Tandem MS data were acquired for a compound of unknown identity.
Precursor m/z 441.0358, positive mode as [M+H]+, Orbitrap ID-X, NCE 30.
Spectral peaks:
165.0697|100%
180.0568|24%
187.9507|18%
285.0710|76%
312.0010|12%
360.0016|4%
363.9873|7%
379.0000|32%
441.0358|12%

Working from [M+H]+: M = 441.0358 - 1.0073 = 440.0285 Da.
Allowing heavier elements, C17H15BrF2N4O3 fits at -2.4 ppm (RDBE 11).
Formulas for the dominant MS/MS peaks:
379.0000 C15H10BrF2N4O+, loss of C2H6O2
187.9507 C6H4BrFN+, loss of C11H12FN3O3
180.0568 C8H7FN3O+, loss of C9H9BrFNO2
What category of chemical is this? Benzoic acids and derivatives
It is Binimetinib, C17H15BrF2N4O3; SMILES string Cn1cnc2c(F)c(Nc3ccc(Br)cc3F)c(C(=O)NOCCO)cc21.
